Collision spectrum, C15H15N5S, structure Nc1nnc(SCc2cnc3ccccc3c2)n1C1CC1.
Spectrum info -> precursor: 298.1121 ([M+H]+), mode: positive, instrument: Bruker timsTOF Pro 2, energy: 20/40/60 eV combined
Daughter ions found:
masses: [89.040, 115.055, 125.083, 128.050, 130.066, 140.050, 142.066, 173.030, 174.038, 298.113]
heights: [2, 37, 33, 3, 28, 2, 92, 3, 100, 32]
ion: [null, null, "C5H9N4+", "C9H6N+", "C9H8N+", "C10H6N+", "C10H8N+", "C10H7NS+", "C10H8NS+", "C15H16N5S+"]
